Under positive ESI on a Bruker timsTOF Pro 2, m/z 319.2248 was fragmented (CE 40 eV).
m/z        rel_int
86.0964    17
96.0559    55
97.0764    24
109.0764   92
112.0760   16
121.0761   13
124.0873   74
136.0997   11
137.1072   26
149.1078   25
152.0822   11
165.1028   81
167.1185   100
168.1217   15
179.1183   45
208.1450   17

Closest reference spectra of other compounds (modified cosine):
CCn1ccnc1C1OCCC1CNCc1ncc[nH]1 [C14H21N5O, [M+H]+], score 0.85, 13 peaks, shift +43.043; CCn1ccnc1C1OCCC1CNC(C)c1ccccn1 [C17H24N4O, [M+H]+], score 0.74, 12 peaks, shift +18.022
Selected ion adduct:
[M+H]+
Which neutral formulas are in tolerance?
C13H27FN6O2 (-1.3 ppm), C16H26N6O (+2.2 ppm), C21H28F2 (+5.1 ppm); 14 CHNOPSFCl formulas within 10 ppm
Assigned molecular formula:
C16H26N6O
Predicted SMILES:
CCn1ccnc1C1OCCC1CNCc1c(C)nnn1CC
Name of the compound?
{[(2R,3S)-2-(1-ethyl-1H-imidazol-2-yl)oxolan-3-yl]methyl}[(1-ethyl-4-methyl-1H-1,2,3-triazol-5-yl)methyl]amine
